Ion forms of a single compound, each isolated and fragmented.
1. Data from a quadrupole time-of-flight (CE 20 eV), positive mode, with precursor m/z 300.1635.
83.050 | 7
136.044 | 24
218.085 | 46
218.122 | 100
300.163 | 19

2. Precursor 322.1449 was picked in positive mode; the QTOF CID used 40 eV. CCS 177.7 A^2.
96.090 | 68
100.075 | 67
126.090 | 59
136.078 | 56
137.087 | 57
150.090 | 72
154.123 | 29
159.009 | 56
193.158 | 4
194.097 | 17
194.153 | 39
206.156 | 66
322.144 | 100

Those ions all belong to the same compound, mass 299.1562 from 300.1635 as [M+H]+, 299.1557 from 322.1449 as [M+Na]+.
State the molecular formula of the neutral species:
C15H25NO3S
What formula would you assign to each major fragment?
from the [M+Na]+ precursor, 194.153 C12H20NO+; 193.158 C13H21O+; 154.123 C9H16NO+; 150.090 C9H12NO+; 100.075 C5H10NO+
Can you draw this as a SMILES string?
C1CCCC(N(C(=O)CCC=C)C2CCS(=O)(=O)C2)C1
